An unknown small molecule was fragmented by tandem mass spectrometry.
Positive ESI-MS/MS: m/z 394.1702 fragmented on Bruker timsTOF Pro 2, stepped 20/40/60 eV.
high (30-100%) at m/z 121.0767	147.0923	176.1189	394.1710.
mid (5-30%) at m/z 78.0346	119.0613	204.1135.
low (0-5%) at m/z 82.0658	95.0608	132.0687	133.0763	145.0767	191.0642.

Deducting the [M+H]+ adduct from the precursor gives 394.1702 - 1.0073 = 393.1629 Da.
Elemental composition C21H23N5OS (+1.5 ppm, RDBE 13), picked from 102 formulas within 10 ppm.
Fragment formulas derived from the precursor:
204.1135 C11H14N3O+, loss of C10H10N2S
191.0642 C10H11N2S+, loss of C11H13N3O
176.1189 C10H14N3+, loss of C11H10N2OS
147.0923 C9H11N2+, loss of C12H13N3OS
121.0767 C7H9N2+, loss of C14H15N3OS
119.0613 C7H7N2+, loss of C14H17N3OS
95.0608 C5H7N2+, loss of C16H17N3OS
82.0658 C5H8N+, loss of C16H16N4OS
78.0346 C5H4N+, loss of C16H20N4OS
Substructure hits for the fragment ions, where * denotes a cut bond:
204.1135 *C(=O)CN1CCN(c2ccccn2)CC1
191.0642 *Nc1nc(Cc2ccccc2)cs1
176.1189 *CN1CCN(c2ccccn2)CC1
147.0923 *CCN(CC*)c1ccccn1
Conclusion: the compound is O=C(CN1CCN(c2ccccn2)CC1)Nc1nc(Cc2ccccc2)cs1, formula C21H23N5OS.
